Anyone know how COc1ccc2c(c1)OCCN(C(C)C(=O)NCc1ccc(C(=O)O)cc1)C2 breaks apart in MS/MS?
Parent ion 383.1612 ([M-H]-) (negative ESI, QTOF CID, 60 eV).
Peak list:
m/z,Rel. Int.,Annotation
77.0401,24,C6H5-
81.0229,5,C4H3NO-
93.0344,11,C6H5O-
96.0459,36,C5H6NO-
97.0403,8,C4H5N2O-
102.0355,6,C7H4N-
104.0494,4,C7H6N-
106.0427,8,C7H6O-
107.0513,37,C7H7O-
108.0234,12,C6H4O2-
111.0562,8,C5H7N2O-
113.0712,73,C5H9N2O-
121.0292,100,C7H5O2-
123.0456,5,C7H7O2-
134.0247,5,
134.0383,16,C8H6O2-
135.0445,85,C8H7O2-
137.0595,6,C8H9O2-
162.0939,9,C10H12NO-
203.1195,4,C12H15N2O-
CCS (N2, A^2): 190.6
